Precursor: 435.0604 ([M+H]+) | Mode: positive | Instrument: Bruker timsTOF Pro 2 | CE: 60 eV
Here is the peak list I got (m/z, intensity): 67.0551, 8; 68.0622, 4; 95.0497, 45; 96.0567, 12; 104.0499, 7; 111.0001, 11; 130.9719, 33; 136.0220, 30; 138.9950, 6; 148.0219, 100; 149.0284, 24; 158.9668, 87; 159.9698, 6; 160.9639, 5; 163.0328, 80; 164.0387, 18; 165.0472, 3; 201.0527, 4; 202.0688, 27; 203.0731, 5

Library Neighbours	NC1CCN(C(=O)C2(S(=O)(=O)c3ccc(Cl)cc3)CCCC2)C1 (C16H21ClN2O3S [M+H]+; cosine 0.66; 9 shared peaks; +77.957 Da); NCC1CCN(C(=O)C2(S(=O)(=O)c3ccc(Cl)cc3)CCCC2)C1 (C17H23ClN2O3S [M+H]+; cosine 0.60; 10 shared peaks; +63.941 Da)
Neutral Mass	434.0526
Formula	C20H19ClN2O3S2
Rdbe	12
Smiles	O=C(NCc1nc2ccccc2s1)C1(S(=O)(=O)c2ccc(Cl)cc2)CCCC1
Name	N-[(1,3-benzothiazol-2-yl)methyl]-1-(4-chlorobenzenesulfonyl)cyclopentane-1-carboxamide
